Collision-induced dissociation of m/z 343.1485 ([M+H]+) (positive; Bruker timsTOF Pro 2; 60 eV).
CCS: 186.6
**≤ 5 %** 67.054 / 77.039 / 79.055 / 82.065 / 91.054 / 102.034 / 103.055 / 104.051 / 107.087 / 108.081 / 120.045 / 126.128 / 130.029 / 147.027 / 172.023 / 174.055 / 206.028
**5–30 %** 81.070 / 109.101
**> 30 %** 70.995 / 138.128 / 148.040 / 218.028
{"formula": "C19H22N2O2S", "smiles": "CC1CC2CCC(C1)N2Cc1csc(-c2ccc(C(=O)O)cc2)n1", "name": "4-[4-({3-methyl-8-azabicyclo[3.2.1]octan-8-yl}methyl)-1,3-thiazol-2-yl]benzoic acid"}
